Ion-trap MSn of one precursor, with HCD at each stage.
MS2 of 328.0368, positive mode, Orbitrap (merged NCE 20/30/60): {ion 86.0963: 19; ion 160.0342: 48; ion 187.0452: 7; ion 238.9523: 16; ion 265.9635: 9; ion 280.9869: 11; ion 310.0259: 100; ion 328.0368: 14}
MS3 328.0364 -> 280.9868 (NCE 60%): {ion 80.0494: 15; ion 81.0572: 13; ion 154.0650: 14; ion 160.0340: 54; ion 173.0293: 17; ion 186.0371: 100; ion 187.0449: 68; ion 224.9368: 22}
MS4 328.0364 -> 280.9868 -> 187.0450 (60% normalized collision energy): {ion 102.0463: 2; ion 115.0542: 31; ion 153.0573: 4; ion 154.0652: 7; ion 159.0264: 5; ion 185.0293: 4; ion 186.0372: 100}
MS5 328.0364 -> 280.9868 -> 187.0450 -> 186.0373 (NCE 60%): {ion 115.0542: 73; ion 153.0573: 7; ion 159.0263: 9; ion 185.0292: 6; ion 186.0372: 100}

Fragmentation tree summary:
C14H19BrNOS+ -(C2H7O)-> C12H12BrNS+
Q: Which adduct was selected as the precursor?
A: [M+H]+
Q: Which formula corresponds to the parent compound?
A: C14H18BrNOS
Q: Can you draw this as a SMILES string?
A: CCN(CC)CC(O)c1cc2cc(Br)ccc2s1
Q: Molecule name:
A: 1-(5-bromo-1-benzothien-2-yl)-2-(diethylamino)ethanol
